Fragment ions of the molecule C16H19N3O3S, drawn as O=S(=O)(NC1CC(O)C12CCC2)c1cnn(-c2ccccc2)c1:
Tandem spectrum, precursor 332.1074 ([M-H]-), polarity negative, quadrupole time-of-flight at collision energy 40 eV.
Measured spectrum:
big peaks [over 30%]: m/z 143.062 [C9H7N2-]
mid-size peaks [5 to 30%]: m/z 77.965 [NO2S-] 141.046 [C9H5N2-] 147.057 222.033 [C9H8N3O2S-]
small peaks [up to 5%]: m/z 92.051 [C6H6N-] 116.052 195.025
Collision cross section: 185.7
